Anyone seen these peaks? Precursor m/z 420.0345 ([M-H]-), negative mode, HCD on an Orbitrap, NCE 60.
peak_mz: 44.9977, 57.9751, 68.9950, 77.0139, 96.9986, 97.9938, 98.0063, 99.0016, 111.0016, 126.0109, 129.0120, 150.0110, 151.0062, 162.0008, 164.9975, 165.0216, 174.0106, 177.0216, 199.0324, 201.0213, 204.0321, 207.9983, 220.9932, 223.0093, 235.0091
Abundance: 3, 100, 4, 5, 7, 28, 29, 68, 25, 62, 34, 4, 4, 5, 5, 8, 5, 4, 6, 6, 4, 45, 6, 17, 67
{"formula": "C19H17Cl2N3O2S", "groups": "amide, alcohol, thioether, benzene ring, imidazole, aryl chloride", "smiles": "O=C(CSc1ncc(CO)n1Cc1ccc(Cl)cc1)Nc1cccc(Cl)c1"}
